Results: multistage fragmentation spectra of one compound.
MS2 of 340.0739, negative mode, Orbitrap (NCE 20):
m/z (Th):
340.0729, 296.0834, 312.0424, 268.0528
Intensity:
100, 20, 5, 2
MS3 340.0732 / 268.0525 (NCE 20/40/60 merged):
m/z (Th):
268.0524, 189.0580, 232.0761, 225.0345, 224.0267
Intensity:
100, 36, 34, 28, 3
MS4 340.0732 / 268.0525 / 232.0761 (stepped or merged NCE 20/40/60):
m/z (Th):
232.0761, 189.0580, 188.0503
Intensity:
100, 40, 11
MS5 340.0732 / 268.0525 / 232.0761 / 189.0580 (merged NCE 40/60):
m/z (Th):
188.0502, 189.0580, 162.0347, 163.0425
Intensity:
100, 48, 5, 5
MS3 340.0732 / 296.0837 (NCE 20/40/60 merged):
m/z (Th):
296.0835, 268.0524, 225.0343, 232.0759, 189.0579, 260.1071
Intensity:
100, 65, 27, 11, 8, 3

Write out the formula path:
C19H15ClNO3-, minus C3H4O2 gives C16H11ClNO-, minus ClH gives C16H10NO-, minus C2H3O gives C14H7N-
C19H15ClNO3-, minus CO2 gives C18H15ClNO-
Adduct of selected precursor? [M-H]-
What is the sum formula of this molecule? C19H16ClNO3
Proposed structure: O=C(O)c1c[nH]c2cc(Cl)c(-c3ccc(C4(O)CCC4)cc3)cc12
